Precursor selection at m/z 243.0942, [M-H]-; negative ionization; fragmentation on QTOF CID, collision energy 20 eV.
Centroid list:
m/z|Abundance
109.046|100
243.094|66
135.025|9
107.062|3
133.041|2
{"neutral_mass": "244.1012", "precursor_ion": "C14H12FN2O-", "fragments": "135.025 C8H4FO-, 109.046 C7H6F-, 107.062 C6H7N2-", "formula": "C14H13FN2O", "rdbe": "9", "groups": "amide, benzene ring, pyridine, aryl fluoride", "smiles": "Cc1ncccc1NC(=O)Cc1ccc(F)cc1"}
